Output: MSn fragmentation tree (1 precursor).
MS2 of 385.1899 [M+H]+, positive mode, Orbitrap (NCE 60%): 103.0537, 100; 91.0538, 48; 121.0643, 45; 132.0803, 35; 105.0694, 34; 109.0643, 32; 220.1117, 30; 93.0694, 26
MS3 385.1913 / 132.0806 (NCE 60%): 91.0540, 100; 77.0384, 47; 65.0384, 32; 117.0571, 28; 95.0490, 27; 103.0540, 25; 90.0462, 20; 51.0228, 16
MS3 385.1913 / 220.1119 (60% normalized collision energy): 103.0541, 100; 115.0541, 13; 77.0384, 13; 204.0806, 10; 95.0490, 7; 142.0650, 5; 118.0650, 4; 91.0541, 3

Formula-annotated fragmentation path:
C25H25N2O2+, minus C16H15NO2 gives C9H10N+
C25H25N2O2+, minus C9H11NO2 gives C16H14N+
1. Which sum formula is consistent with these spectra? C25H24N2O2
2. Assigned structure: Cc1cccc(OCC(=O)NCC(c2ccccc2)c2c[nH]c3ccccc23)c1
